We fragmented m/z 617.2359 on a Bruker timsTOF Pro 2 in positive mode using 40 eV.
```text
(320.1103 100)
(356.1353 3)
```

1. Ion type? [2M+Na]+
2. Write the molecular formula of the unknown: C15H15N5O2
3. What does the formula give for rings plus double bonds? 11
